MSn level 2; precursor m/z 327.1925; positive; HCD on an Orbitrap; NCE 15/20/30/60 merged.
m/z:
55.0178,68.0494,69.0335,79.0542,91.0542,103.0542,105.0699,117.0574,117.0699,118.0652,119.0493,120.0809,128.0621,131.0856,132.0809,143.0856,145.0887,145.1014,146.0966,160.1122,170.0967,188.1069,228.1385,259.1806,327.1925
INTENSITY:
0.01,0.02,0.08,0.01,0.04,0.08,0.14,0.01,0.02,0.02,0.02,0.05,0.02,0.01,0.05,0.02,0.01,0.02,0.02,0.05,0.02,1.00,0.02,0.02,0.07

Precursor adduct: [M+H]+. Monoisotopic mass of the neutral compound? 326.1855. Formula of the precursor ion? C17H23N6O+. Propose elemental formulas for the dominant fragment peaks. 188.1069 C12H14NO+, 160.1122 C11H14N+, 132.0809 C9H10N+, 120.0809 C8H10N+, 105.0699 C8H9+, 103.0542 C8H7+, 91.0542 C7H7+, 69.0335 C4H5O+. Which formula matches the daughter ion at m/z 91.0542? C7H7+. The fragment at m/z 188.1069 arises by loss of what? C5H9N5. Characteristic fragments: 91.0542 = benzyl/tropylium. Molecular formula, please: C17H22N6O. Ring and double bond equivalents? 10. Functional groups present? lactam; aniline nitrogen; benzene ring. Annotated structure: C(c1ccc(CN2CCCC2=O)cc1)n1nnnc1N(C)C1CC1.
